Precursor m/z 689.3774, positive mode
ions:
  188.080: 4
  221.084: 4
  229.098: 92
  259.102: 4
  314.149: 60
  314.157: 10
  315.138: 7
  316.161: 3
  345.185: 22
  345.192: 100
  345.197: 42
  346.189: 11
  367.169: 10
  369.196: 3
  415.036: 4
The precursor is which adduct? [2M+H]+. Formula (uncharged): C18H24N4O3. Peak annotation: 345.192 C18H25N4O3+; 314.149 C17H20N3O3+; 229.098 C13H13N2O2+; 188.080 C10H10N3O+. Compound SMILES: C(=O)(c1ccc2c(c1)[nH]c(=O)n2C1CCCC1)N(C)CCC(=O)NC. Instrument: Bruker timsTOF Pro 2. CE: 40 eV. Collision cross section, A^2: 255.5.
